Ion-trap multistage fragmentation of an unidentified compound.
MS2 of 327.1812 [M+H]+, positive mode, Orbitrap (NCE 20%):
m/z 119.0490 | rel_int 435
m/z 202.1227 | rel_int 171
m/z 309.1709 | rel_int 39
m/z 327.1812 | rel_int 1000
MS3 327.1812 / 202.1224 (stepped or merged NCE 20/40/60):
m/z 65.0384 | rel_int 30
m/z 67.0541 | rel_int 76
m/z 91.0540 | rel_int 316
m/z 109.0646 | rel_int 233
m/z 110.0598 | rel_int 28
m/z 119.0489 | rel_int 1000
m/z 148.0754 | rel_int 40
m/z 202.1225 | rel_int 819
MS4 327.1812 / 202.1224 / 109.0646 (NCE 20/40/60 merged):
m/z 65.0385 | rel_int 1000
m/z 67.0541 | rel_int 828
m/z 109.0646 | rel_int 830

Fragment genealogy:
C18H23N4O2+, minus C5H7N3O gives C13H16NO+
formula	C18H22N4O2
smiles	COc1cc(NC2CCN(C(=O)c3cccc(C)c3)CC2)ncn1
